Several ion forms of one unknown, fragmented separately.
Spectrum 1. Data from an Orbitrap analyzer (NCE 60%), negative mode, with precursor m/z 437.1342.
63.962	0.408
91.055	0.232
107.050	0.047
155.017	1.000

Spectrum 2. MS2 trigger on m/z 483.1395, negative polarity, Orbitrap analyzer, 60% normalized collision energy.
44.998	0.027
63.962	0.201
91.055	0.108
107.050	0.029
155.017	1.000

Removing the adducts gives 438.1415 from 437.1342 as [M-H]-; 438.1413 from 483.1395 as [M+HCOO]-.
- Empirical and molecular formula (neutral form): C24H23FN2O3S
- For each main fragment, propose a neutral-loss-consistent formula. from the [M+HCOO]- precursor, 155.017 C7H7O2S-; 91.055 C7H7-; 63.962 O2S-
- Name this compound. 2-(4-fluorophenyl)-N-[1-(4-methylbenzenesulfonyl)-1,2,3,4-tetrahydroquinolin-6-yl]acetamide
- Resolved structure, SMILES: Cc1ccc(S(=O)(=O)N2CCCc3cc(NC(=O)Cc4ccc(F)cc4)ccc32)cc1
